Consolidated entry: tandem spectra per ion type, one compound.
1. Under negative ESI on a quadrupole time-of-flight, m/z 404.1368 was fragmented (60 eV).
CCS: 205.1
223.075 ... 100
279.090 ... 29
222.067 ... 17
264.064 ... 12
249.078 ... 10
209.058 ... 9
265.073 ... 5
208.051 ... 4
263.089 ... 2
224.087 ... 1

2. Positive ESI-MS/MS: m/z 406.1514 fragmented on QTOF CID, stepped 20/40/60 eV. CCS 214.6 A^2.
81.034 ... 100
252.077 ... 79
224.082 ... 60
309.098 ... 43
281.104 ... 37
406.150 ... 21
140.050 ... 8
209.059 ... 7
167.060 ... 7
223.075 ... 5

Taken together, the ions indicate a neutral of 405.1441 from 404.1368 as [M-H]-; 405.1441 from 406.1514 as [M+H]+.
Question: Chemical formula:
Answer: C21H19N5O4
Question: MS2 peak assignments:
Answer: from the [M+H]+ precursor, 309.098 C16H13N4O3+, 281.104 C15H13N4O2+, 252.077 C14H10N3O2+, 224.082 C13H10N3O+, 81.034 C5H5O+
Question: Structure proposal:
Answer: Cn1c(=O)[nH]c2ncc(-c3cccc(C(=O)NCC(=O)NCc4ccco4)c3)cc21
